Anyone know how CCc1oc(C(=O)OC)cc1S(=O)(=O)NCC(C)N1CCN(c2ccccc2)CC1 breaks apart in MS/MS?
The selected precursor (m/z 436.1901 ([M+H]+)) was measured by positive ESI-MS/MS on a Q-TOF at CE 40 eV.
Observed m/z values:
93.0340, 4% C6H5O+
98.0967, 12% C6H12N+
104.0500, 4% C7H6N+
109.0286, 4% C6H5O2+
120.0812, 22% C8H10N+
132.0814, 18% C9H10N+
137.0239, 4% C7H5O3+
160.1009, 11% C10H12N2+
162.1162, 4% C10H14N2+
163.1235, 27% C10H15N2+
169.0505, 19%
188.1311, 4% C12H16N2+
189.1393, 13% C12H17N2+
203.1553, 19% C13H19N2+
217.0172, 100% C8H9O5S+
230.0849, 2% C10H16NO3S+
274.0749, 4% C11H16NO5S+
317.1177, 7%
436.1914, 23% C21H30N3O5S+
Collision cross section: 211.4
